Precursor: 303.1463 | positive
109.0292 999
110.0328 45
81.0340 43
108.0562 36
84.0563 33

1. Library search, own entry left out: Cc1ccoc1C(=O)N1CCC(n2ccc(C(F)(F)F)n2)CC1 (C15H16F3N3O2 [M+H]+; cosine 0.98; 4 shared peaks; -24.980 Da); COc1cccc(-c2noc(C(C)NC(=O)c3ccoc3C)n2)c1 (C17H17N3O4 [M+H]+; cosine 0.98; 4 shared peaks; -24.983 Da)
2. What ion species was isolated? [M+H]+
3. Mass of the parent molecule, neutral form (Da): 302.1379
4. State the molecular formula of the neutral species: C15H18N4O3
5. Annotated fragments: 109.0292 C6H5O2+; 108.0562 C5H6N3+; 81.0340 C5H5O+
6. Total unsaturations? 9
7. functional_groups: amide, pyrrolidine, furan, pyrazole
8. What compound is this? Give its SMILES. N1(C(=O)c2occc2C)CCC(n2ccc(NC(C)=O)n2)C1
9. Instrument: Bruker timsTOF Pro 2
10. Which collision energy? 60 eV
11. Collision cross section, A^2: 163.3
